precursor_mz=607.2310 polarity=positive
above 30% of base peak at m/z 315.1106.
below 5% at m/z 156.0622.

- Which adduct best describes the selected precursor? [2M+Na]+
- Provide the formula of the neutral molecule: C18H16N2O2
- Determine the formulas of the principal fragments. 315.1106 C18H16N2NaO2+
- Instrument: Bruker timsTOF Pro 2
- Which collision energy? stepped 20/40/60 eV
- Collision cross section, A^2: 238.2
